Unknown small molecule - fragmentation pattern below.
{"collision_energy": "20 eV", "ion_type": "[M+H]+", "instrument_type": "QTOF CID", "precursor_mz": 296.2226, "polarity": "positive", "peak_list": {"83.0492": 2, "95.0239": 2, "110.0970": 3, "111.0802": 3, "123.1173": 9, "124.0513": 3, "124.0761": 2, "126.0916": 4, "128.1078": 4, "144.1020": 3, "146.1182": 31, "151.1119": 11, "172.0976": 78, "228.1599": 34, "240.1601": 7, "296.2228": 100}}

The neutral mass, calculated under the [M+H]+ assumption, is 296.2226 - 1.0073 = 295.2153 Da.
The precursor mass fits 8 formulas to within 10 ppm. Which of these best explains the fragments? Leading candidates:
C10H29N7OS -0.4 ppm, 64%
C17H29NO3 +2.0 ppm, 99%
C11H30N5O2P +5.5 ppm, 80%
Top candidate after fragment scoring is C17H29NO3 at +2.0 ppm with RDBE 4.
Breaking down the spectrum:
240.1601 C13H22NO3+, loss of C4H8
228.1599 C12H22NO3+, loss of isoprene (C5H8)
172.0976 C8H14NO3+, loss of C9H16
151.1119 C10H15O+, loss of C7H15NO2
146.1182 C7H16NO2+, loss of C10H14O
126.0916 C7H12NO+, loss of C10H18O2
123.1173 C9H15+, loss of C8H15NO3
Annotated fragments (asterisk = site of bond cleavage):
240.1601 *C1C(C(=O)N2CCC(CO)(CO)CC2)C1(C)C
228.1599 *C(C(=O)N1CCC(CO)(CO)CC1)C(*)(C)C
172.0976 *C(=O)N1CCC(CO)(CO)CC1
151.1119 *C(=O)C1C(C=C(C)C)C1(C)C
Identified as {1-[2,2-dimethyl-3-(2-methylprop-1-en-1-yl)cyclopropanecarbonyl]-4-(hydroxymethyl)piperidin-4-yl}methanol (C17H29NO3); SMILES: CC(C)=CC1C(C(=O)N2CCC(CO)(CO)CC2)C1(C)C
